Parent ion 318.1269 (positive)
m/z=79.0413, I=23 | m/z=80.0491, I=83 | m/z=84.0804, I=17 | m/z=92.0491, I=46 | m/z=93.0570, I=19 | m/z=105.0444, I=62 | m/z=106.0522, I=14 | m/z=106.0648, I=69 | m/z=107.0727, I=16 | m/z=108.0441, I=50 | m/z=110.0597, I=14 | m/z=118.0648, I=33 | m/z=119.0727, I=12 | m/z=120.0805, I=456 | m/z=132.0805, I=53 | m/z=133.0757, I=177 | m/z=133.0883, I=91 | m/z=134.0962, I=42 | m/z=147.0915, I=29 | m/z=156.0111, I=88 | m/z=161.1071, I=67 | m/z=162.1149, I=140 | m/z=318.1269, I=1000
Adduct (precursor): [M+H]+. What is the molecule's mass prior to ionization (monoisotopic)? 317.1198. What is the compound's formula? C16H19N3O2S. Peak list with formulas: 162.1149 C10H14N2+; 133.0757 C8H9N2+; 120.0805 C8H10N+. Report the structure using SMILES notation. Nc1ccc(S(=O)(=O)N2CCCCC2c2cccnc2)cc1. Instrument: Orbitrap ID-X. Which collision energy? NCE 20/45/60 merged.
